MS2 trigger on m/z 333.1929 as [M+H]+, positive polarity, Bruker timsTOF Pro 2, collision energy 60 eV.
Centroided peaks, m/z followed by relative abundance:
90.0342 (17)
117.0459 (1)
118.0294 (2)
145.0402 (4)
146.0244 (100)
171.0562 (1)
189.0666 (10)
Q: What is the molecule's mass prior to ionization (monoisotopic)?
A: 332.1848
Q: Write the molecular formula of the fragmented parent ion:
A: C17H25N4O3+
Q: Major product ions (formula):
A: 189.0666 C10H9N2O2+; 145.0402 C8H5N2O+
Q: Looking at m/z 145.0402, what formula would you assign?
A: C8H5N2O+
Q: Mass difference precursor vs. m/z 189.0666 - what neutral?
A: C7H16N2O
Q: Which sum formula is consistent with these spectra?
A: C17H24N4O3
Q: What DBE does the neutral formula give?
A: 8
Q: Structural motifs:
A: amide, alcohol, aniline nitrogen, benzene ring, pyrimidine
Q: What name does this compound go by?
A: N,N-diethyl-2-{[3-(2-hydroxyethyl)-4-oxo-3,4-dihydroquinazolin-2-yl](methyl)amino}acetamide
Q: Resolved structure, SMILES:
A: CCN(CC)C(=O)CN(C)c1nc2ccccc2c(=O)n1CCO
